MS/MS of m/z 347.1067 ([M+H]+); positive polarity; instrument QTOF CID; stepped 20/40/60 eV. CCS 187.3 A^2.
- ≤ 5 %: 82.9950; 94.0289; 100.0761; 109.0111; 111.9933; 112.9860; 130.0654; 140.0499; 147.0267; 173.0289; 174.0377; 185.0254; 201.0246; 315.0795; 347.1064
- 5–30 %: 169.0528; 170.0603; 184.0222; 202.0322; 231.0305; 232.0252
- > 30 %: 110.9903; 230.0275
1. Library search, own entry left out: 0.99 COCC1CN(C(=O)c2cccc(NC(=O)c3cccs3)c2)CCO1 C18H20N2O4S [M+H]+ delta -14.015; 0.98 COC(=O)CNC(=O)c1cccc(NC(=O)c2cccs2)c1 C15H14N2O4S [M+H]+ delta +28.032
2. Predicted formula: C17H18N2O4S
3. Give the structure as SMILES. COC(=O)CCCNC(=O)c1cccc(NC(=O)c2cccs2)c1
